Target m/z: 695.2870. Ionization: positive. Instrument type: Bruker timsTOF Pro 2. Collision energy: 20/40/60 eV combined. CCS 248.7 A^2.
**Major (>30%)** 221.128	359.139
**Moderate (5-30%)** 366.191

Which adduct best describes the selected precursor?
[2M+Na]+
Best-fit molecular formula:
C17H21FN2O4
Key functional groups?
amide; phenol; benzene ring; piperidine; morpholine; aryl fluoride
What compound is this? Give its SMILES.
O=C(C1CCCCN1C(=O)c1c(O)cccc1F)N1CCOCC1
